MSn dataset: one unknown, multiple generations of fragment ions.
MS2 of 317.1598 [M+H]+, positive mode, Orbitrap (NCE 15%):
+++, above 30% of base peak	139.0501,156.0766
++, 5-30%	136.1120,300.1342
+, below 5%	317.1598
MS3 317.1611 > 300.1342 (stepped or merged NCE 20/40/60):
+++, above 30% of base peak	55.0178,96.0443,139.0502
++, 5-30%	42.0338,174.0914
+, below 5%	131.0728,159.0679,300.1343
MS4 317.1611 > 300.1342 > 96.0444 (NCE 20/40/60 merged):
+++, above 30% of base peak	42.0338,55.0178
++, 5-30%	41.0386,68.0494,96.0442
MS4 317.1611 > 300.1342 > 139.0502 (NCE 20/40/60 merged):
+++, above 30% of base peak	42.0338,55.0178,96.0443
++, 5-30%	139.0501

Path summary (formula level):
C16H21N4O3+ -(H3N)-> C16H18N3O3+ -(C10H11NO)-> C6H7N2O2+
Formula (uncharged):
C16H20N4O3
Any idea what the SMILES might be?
C(NC(=O)Nc1ccc(CC)c(C)c1)c1cn(C)c(=O)[nH]c1=O
